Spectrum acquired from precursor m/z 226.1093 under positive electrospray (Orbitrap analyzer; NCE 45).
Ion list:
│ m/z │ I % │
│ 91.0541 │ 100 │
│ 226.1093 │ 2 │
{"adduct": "[M+H]+", "candidate_formulas": "C9H12FN5O (-2.5 ppm), C12H11N5 (+2.6 ppm), C8H16FNO5 (+3.4 ppm); 4 CHNOPSFCl formulas within 5 ppm", "formula": "C12H11N5", "fragments": "91.0541 C7H7+", "class": "Purines and purine derivatives", "smiles": "c1ccc(CNc2ncnc3nc[nH]c23)cc1", "name": "6-Benzylaminopurine"}
